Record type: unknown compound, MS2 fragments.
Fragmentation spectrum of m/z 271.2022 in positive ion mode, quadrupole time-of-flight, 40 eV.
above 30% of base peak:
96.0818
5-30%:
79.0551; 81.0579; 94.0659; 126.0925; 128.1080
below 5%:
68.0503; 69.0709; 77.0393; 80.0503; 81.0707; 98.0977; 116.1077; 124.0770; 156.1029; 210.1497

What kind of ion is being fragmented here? [M+H]+
Deduce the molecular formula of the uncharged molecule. C14H26N2O3
Proposed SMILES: COCCC1(C(=O)N2CCOC(C)(C)C2)CCNC1
